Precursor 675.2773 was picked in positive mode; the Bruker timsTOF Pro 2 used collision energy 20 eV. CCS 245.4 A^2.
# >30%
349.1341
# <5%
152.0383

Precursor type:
[2M+Na]+
Assigned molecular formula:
C16H20F2N2O3
In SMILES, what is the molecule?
CC(CNC(=O)N1CCC(c2cccc(F)c2F)CC1)C(=O)O
